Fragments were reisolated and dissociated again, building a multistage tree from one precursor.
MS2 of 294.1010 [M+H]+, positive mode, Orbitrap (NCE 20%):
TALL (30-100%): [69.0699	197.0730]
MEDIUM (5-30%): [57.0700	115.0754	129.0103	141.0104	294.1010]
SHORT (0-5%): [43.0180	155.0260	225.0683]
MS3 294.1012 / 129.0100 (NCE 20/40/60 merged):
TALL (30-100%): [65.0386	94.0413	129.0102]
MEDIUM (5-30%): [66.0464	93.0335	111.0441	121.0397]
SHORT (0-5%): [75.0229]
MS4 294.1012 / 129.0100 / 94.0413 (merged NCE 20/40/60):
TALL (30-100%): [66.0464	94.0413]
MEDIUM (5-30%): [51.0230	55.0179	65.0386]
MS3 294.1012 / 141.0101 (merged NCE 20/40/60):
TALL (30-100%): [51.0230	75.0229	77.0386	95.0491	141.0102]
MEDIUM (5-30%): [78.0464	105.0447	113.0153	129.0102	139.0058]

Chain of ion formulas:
C14H17ClN3O2+, minus C8H11N3O gives C6H6ClO+, minus Cl gives C6H6O+
C14H17ClN3O2+, minus C7H11N3O gives C7H6ClO+
So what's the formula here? C14H16ClN3O2
Best-matching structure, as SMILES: c1(Cl)ccc(OC(C(=O)C(C)(C)C)n2cncn2)cc1
Identity: triadimefon
